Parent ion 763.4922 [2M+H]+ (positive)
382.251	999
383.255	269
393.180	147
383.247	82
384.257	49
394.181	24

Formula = C23H31N3O2
Instrument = Bruker timsTOF Pro 2
Collision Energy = 20 eV
Ccs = 287.7
